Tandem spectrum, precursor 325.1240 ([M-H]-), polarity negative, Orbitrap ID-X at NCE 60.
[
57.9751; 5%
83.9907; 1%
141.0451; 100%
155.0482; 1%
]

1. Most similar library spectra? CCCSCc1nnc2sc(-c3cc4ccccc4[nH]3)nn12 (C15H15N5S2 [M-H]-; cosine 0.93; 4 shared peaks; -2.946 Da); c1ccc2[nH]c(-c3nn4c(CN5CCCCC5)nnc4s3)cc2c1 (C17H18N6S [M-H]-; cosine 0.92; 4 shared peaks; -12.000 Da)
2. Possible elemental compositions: C16H18N6S (-0.3 ppm), C12H21ClF2N4O2 (-2.6 ppm), C10H20ClF5N4 (+4.9 ppm); 28 CHNOPSFCl formulas within 5 ppm
3. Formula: C16H18N6S
4. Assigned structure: CCN(CC)Cc1nnc2sc(-c3c[nH]c4ccccc34)nn12
